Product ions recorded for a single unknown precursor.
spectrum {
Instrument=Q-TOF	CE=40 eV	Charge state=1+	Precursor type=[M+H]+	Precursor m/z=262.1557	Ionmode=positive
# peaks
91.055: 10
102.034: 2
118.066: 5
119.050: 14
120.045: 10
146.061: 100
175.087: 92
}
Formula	C14H19N3O2
Smiles	CC(C)N(CCOc1ccccc1C#N)CC(N)=O
